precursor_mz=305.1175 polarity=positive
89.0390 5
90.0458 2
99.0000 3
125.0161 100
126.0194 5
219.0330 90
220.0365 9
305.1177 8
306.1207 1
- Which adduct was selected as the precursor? [M+H]+
- Mass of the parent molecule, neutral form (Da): 304.1091
- Predicted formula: C15H17ClN4O
- Peak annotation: 219.0330 C11H8ClN2O+; 125.0161 C7H6Cl+; 89.0390 C7H5+
- Key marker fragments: 125.0161 = chlorobenzyl
- SMILES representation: O=C(c1cnn(Cc2ccccc2Cl)c1)N1CCNCC1
- Instrument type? Bruker timsTOF Pro 2
- Energy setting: 20/40/60 eV combined
